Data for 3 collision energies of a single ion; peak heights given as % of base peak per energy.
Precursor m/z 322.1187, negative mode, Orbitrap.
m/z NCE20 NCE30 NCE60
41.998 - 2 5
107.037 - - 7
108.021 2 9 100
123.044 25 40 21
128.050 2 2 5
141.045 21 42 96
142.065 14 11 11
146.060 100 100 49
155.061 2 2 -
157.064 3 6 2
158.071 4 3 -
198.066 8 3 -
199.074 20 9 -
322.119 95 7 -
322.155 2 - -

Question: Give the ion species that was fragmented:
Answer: [M-H]-
Question: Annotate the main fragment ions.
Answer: 199.074 C11H9N3O-, 141.045 C9H5N2-, 123.044 C7H7O2-
Question: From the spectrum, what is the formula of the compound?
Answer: C18H17N3O3
Question: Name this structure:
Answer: N'-[(E)-1H-indol-3-ylmethylidene]-2-(2-methoxyphenoxy)acetohydrazide
Question: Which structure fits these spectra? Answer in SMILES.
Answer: COc1ccccc1OCC(=O)NN=Cc1c[nH]c2ccccc12
